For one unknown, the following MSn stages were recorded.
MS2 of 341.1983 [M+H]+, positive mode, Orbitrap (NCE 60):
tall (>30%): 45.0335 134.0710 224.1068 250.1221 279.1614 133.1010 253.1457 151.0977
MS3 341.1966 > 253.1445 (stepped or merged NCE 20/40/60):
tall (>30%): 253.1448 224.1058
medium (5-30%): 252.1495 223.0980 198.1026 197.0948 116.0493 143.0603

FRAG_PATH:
C19H25N4O2+ -(C4H8O2)-> C15H17N4+
FORMULA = C19H24N4O2
SMILES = CCc1nn2c(NCCOCCO)cc(C)nc2c1-c1ccccc1
